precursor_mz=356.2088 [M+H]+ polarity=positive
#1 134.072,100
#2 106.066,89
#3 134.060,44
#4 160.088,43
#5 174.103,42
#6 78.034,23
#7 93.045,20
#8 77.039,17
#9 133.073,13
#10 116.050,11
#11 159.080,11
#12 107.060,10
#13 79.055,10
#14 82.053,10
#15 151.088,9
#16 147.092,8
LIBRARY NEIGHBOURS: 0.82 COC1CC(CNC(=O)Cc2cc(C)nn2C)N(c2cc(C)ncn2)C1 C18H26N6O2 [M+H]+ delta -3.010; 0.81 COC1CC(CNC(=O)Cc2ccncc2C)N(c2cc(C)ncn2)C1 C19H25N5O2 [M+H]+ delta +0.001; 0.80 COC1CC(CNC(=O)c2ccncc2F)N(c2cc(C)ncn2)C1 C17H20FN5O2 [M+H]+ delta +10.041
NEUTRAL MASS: 355.2008
FORMULA: C19H25N5O2
SMILES: CCc1cnccc1C(=O)NCC1CC(OC)CN1c1cc(C)ncn1
INSTRUMENT: Bruker timsTOF Pro 2
COLLISION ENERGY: 60 eV
CCS: 186.3
